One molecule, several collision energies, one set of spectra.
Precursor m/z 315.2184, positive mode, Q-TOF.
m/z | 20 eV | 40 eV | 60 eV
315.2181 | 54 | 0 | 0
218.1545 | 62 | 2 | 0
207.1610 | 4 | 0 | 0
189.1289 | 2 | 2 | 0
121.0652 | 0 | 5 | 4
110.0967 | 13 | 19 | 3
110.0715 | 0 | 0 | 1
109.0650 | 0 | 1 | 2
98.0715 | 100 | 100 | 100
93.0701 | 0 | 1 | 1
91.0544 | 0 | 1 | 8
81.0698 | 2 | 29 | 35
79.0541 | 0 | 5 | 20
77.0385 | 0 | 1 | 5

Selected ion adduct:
[M+H]+
Annotated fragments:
218.1545 C14H20NO+, 110.0967 C7H12N+, 98.0715 C4H8N3+, 81.0698 C6H9+, 79.0541 C6H7+
Molecular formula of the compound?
C18H26N4O
Which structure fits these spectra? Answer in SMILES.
c1(OC2CCCCC2NCc2nnc(C)n2C)cccc(C)c1
